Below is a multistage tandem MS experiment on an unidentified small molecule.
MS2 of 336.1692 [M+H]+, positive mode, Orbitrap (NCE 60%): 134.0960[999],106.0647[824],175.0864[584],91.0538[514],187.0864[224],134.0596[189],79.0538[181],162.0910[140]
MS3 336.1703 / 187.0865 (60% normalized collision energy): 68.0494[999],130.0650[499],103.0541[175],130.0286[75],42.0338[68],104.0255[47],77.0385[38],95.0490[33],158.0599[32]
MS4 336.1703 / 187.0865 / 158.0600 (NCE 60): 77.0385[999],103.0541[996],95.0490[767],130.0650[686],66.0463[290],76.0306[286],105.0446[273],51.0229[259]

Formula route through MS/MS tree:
C20H22N3O2+, minus C9H11NO gives C11H11N2O+, minus CH3N gives C10H8NO+
Formula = C20H21N3O2
Name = N-ethyl-2-[(2-ethylquinazolin-4-yl)oxy]-N-phenylacetamide
Smiles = c1(N(CC)C(=O)COc2nc(CC)nc3ccccc23)ccccc1
